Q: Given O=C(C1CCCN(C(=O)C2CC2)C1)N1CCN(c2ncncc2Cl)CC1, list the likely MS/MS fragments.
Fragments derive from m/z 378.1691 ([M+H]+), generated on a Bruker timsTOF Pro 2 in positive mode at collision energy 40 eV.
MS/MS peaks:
peak;M/Z;Intensity;annotation
1;69.035;9;C4H5O+
2;84.081;85;C5H10N+
3;110.061;6;C6H8NO+
4;112.077;100;C6H10NO+
5;152.107;57;C9H14NO+
6;156.030;3;
7;156.033;5;C6H7ClN3+
8;180.102;26;C10H14NO2+
9;199.076;35;
10;281.117;3;C13H18ClN4O+
11;310.144;34;C14H21ClN5O+
12;312.147;7;
